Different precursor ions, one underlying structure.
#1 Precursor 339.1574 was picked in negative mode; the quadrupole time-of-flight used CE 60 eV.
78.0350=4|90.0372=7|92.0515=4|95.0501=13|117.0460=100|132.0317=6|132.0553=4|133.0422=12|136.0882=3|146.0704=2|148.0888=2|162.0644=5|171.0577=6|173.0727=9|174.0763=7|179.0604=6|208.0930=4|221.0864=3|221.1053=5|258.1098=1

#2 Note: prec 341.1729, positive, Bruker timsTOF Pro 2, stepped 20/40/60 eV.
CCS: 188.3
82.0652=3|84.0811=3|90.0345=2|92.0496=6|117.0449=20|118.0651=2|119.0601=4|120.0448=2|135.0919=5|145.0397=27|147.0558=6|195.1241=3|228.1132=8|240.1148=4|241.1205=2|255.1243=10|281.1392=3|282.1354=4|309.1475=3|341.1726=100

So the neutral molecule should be 340.1647 from 339.1574 as [M-H]-, 340.1656 from 341.1729 as [M+H]+.
FORMULA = C17H20N6O2
FRAGMENTS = from the [M+H]+ precursor, 228.1132 C13H14N3O+, 147.0558 C8H7N2O+, 145.0397 C8H5N2O+, 117.0449 C7H5N2+, 92.0496 C6H6N+
SMILES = COCc1n[nH]c(C2CCCCN2C(=O)c2ccc3cncn3c2)n1
NAME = 1-{imidazo[1,5-a]pyridine-6-carbonyl}-2-[3-(methoxymethyl)-1H-1,2,4-triazol-5-yl]piperidine
